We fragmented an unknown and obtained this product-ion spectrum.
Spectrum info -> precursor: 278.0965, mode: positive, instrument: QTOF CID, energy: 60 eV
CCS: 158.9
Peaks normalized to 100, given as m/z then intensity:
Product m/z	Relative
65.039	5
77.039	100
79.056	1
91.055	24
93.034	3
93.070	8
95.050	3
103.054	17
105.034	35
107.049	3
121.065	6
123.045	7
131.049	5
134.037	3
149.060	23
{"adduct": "[M+H]+", "formula": "C13H15N3O2S", "groups": "aniline nitrogen, benzene ring", "smiles": "CCc1nsc(NCc2cccc3c2OCCO3)n1"}
